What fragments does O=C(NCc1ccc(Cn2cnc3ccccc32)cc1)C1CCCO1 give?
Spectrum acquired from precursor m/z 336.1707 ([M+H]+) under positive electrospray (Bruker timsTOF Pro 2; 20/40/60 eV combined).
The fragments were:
strong (>30%): 218.1186 336.1718
medium (5-30%): 120.0816 190.1237 119.0718 91.0553 71.0504 93.0708
weak (<5%): 118.0658
Collision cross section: 185.8
